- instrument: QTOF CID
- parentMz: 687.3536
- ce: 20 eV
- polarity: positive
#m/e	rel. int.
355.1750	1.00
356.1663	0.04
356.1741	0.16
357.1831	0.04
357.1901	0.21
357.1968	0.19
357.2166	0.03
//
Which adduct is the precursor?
[2M+Na]+
Give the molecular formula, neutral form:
C15H23F3N4O
